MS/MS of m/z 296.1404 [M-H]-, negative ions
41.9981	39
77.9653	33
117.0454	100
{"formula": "C17H19N3O2", "fragments": "117.0454 C7H5N2-, 41.9981 CNO-", "diagnostic_ions": "41.9981 = cyanate", "rdbe": "10", "smiles": "Cn1cc(C(N)=O)cc1C(=O)NCC1CC1c1ccccc1", "instrument": "Orbitrap ID-X", "collision_energy": "NCE 60%"}
